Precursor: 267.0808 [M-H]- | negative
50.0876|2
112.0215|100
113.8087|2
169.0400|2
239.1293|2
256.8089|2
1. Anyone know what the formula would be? C12H16N2O3S
2. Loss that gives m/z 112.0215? C7H9NO3
3. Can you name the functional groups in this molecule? carboxylic acid, amide, pyrrolidine, thiazole
4. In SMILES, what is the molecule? CCc1ncc(C(=O)N2CCC(C)(C(=O)O)C2)s1
5. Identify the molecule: 1-(2-ethyl-1,3-thiazole-5-carbonyl)-3-methylpyrrolidine-3-carboxylic acid
6. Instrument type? Bruker timsTOF Pro 2
7. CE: 60 eV
8. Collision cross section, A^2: 169.1
